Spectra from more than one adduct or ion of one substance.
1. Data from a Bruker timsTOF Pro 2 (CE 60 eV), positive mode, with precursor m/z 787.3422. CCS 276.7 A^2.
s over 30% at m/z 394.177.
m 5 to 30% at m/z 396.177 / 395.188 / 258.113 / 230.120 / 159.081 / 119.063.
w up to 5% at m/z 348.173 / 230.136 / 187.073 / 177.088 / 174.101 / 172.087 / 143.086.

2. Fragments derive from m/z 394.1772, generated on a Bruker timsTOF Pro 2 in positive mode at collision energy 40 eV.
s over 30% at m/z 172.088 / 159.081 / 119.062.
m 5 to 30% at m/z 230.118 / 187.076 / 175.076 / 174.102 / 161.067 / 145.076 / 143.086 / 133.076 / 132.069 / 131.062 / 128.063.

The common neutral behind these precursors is 393.1675 from 787.3422 as [2M+H]+, 393.1699 from 394.1772 as [M+H]+.
Question: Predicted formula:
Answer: C22H23N3O4
Question: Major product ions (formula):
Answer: from the [2M+H]+ precursor, 230.120 C14H16NO2+, 159.081 C11H11O+, 143.086 C11H11+, 119.063 C7H7N2+
Question: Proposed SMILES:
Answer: CCc1ccc2c(CN3CCN(c4ccccc4[N+](=O)[O-])CC3)cc(=O)oc2c1
